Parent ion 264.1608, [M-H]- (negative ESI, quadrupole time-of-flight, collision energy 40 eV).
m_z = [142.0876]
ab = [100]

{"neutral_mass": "265.1678", "candidate_formulas": "C15H23NO3 (+1.1 ppm), C9H24N5O2P (+5.0 ppm), C8H20FN7O2 (+6.9 ppm), C13H20FN5 (-8.3 ppm); 8 CHNOPSFCl formulas within 10 ppm", "formula": "C15H23NO3", "rdbe": "5", "smiles": "O=C(O)CC1CCCCN1C(=O)CC1=CCCCC1"}
